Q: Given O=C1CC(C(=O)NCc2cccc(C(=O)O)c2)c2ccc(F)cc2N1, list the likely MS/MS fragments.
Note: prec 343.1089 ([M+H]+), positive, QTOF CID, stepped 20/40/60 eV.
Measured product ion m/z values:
(107.050, 0.12)(C7H7O+) (135.045, 0.08) (146.040, 0.23)(C9H5FN+) (164.051, 0.30)(C9H7FNO+) (252.082, 0.10)(C16H11FNO+) (325.099, 1.00)(C18H14FN2O3+) (343.109, 0.16)(C18H16FN2O4+)
Ion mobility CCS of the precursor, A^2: 172.9
